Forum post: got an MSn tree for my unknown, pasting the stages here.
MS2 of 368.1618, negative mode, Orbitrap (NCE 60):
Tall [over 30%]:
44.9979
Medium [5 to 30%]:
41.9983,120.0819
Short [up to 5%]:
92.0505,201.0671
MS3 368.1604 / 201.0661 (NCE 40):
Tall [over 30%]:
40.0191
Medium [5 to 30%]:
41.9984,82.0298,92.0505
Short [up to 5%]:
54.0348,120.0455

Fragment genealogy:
C20H22N3O4-, minus C9H13NO2 gives C11H9N2O2-
Question: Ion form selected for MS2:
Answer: [M+HCOO]-
Question: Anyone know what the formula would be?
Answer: C19H21N3O2
Question: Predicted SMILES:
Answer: Cc1cc(C)cc(NC(=O)NC2CCN(c3ccccc3)C2=O)c1
Question: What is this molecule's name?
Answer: 1-(3,5-DIMETHYLPHENYL)-3-(2-OXO-1-PHENYLPYRROLIDIN-3-YL)UREA
